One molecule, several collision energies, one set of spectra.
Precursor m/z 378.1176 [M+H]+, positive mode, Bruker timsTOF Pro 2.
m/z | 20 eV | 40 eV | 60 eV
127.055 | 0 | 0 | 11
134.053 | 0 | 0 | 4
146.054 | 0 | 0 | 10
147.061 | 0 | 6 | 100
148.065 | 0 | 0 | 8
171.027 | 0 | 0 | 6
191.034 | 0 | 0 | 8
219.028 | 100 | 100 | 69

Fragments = 219.028 C12H8FOS+
Formula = C19H20FNO4S
Smiles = C1CC(N(CC(=O)O)C(=O)c2cc(-c3ccc(F)cc3)c(C)s2)CCO1
Name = 2-{1-[4-(4-fluorophenyl)-5-methylthiophen-2-yl]-N-(oxan-4-yl)formamido}acetic acid
